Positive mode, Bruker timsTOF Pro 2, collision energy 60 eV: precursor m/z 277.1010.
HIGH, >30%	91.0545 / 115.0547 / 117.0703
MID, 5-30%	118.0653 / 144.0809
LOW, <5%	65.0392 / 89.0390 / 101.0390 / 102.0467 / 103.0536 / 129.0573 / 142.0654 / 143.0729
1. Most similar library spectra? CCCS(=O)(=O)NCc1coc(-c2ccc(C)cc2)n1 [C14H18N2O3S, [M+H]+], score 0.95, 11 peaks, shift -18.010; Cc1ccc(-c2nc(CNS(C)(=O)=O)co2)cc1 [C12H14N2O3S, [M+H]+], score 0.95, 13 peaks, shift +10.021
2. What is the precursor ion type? [M+H]+
3. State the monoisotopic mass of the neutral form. 276.0932
4. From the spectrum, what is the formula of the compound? C14H16N2O2S
5. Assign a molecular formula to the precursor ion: C14H17N2O2S+
6. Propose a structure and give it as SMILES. CNC(=O)CSCc1coc(-c2ccc(C)cc2)n1
